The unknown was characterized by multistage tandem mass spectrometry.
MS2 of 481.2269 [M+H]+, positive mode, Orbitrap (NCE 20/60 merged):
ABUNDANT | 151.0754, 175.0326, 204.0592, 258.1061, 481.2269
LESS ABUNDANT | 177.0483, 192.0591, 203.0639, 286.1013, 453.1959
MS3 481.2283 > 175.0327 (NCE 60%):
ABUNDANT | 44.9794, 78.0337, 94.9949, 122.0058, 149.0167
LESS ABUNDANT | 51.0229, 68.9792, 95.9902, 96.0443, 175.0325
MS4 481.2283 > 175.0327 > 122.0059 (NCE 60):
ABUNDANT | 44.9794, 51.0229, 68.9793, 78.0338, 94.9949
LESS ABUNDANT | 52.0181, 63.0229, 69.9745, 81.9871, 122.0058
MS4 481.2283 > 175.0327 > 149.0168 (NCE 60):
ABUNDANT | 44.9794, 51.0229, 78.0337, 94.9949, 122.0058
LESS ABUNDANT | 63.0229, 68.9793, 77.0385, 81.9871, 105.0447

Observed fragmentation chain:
C26H33N4O3S+ -(C17H26N2O3)-> C9H7N2S+ -(C3H3N)-> C6H4NS+
C26H33N4O3S+ -(C17H26N2O3)-> C9H7N2S+ -(C2H2)-> C7H5N2S+
formula: C26H32N4O3S
smiles: COc1cc(CNC(=O)C2CCN(c3nc(C4CCC4)nc4csc(C)c34)CC2)cc(OC)c1
name: 1-{2-CYCLOBUTYL-5-METHYLTHIENO[3,4-D]PYRIMIDIN-4-YL}-N-[(3,5-DIMETHOXYPHENYL)METHYL]PIPERIDINE-4-CARBOXAMIDE
